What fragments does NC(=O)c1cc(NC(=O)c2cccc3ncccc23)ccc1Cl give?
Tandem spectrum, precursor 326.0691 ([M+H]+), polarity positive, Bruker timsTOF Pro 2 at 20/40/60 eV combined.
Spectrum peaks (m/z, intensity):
dominant [above 30% of base peak]: 128.0504 [C9H6N+]; 129.0578 [C9H7N+]; 156.0452 [C10H6NO+]; 309.0425 [C17H10ClN2O2+]; 326.0694 [C17H13ClN3O2+]. intermediate [5-30%]: 101.0393; 102.0468.
Ion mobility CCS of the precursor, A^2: 168.9
